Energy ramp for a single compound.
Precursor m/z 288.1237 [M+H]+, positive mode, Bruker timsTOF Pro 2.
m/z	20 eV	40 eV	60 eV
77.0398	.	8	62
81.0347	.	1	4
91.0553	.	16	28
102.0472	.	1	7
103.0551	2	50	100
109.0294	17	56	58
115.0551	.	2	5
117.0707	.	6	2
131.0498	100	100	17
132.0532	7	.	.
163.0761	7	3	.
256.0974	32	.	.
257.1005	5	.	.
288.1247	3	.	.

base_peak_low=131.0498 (C9H7O+); base_peak_high=103.0551 (C8H7+)
{"fragments": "256.0974 C15H14NO3+, 131.0498 C9H7O+, 109.0294 C6H5O2+, 103.0551 C8H7+, 91.0553 C7H7+, 77.0398 C6H5+", "formula": "C16H17NO4", "smiles": "COC(=O)c1ccc(CCNC(=O)c2occc2C)cc1", "name": "methyl 4-{2-[(3-methylfuran-2-yl)formamido]ethyl}benzoate"}
